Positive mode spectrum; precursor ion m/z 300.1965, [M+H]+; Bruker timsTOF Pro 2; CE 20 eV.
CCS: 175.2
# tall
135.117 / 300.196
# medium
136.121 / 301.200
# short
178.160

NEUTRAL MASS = 299.1885
CANDIDATE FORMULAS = C11H27ClFN5O (+1.4 ppm), C19H25NO2 (+2.3 ppm), C9H26FN7OS (-3.8 ppm), C12H22FN7O (+7.5 ppm), C16H29NO2S (-8.9 ppm); 14 CHNOPSFCl formulas within 10 ppm
FORMULA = C19H25NO2
FRAGMENTS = 135.117 C10H15+
SMILES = C12(NC(=O)C(C)Oc3ccccc3)CC3CC(CC(C3)C1)C2
NAME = N-(adamantan-1-yl)-2-phenoxypropanamide
